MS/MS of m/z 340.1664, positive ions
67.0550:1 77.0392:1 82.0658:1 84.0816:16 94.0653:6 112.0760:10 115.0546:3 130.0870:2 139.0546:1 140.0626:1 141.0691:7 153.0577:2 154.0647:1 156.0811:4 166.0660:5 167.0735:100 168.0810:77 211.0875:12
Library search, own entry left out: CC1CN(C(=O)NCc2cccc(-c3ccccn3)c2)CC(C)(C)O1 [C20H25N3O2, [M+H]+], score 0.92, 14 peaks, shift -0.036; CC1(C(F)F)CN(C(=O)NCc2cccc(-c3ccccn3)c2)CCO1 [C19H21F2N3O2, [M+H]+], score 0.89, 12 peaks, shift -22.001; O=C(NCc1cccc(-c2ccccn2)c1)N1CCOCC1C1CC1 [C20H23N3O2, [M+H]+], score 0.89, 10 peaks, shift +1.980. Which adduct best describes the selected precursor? [M+H]+. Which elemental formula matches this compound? C19H21N3O3. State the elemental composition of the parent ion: C19H22N3O3+. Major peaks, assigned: 211.0875 C13H11N2O+, 168.0810 C12H10N+, 167.0735 C12H9N+, 166.0660 C12H8N+, 156.0811 C11H10N+, 112.0760 C6H10NO+, 94.0653 C6H8N+, 84.0816 C5H10N+. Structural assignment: O=C(O)C1CCN(C(=O)NCc2cccc(-c3ccccn3)c2)CC1. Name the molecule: 1-({[3-(pyridin-2-yl)phenyl]methyl}carbamoyl)piperidine-4-carboxylic acid. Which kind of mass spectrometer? Bruker timsTOF Pro 2. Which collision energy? 60 eV. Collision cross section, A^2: 174.7.
